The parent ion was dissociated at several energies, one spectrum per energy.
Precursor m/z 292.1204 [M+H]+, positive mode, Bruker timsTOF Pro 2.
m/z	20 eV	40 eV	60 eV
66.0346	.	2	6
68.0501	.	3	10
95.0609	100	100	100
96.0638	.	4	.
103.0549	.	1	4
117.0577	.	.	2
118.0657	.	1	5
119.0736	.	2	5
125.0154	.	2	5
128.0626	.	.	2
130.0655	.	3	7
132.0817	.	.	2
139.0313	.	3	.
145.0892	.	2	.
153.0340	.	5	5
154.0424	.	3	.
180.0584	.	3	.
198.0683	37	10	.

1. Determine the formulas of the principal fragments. 198.0683 C10H13ClNO+; 95.0609 C5H7N2+
2. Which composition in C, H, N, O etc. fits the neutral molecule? C15H18ClN3O
3. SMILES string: Cc1n[nH]cc1CN1CCOC(c2ccc(Cl)cc2)C1
